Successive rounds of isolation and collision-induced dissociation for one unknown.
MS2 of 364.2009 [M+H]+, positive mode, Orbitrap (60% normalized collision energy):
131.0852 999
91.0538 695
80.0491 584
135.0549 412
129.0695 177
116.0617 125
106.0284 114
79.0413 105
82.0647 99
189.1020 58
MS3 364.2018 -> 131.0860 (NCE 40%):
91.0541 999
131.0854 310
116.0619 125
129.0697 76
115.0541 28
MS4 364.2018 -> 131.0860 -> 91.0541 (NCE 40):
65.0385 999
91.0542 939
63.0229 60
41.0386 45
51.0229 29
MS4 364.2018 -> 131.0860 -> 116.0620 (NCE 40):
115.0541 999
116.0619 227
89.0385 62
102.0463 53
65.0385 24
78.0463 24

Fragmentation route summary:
C22H26N3O2+ -(C12H15N3O2)-> C10H11+ -(C3H4)-> C7H7+
C22H26N3O2+ -(C12H15N3O2)-> C10H11+ -(CH3)-> C9H8+
Question: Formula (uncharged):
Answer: C22H25N3O2
Question: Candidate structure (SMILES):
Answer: c1(C)ccccc1C1(C(=O)NC2CCN(C(=O)c3ccncc3)CC2)CC1
